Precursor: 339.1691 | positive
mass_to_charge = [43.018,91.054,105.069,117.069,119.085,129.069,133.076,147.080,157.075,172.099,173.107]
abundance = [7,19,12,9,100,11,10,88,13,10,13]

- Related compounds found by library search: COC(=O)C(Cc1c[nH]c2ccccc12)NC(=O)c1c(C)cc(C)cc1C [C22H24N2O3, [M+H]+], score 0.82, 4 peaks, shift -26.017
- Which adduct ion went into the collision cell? [M+H]+
- Give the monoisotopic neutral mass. 338.1630
- Candidate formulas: C15H22F4N2O2 (+0.2 ppm), C16H26F3O2P (-1.3 ppm), C8H22F4N8S (-1.8 ppm), C12H23F5N2O3 (-3.1 ppm), C20H22N2O3 (-3.6 ppm); 25 CHNOPSFCl formulas within 5 ppm
- Molecular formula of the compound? C20H22N2O3
- Identify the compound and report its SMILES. c12ccccc1n(CC(COc1cccc(C)c1)OC(C)=O)c(C)n2
- Which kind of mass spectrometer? Orbitrap ID-X
- Which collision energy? NCE 45%
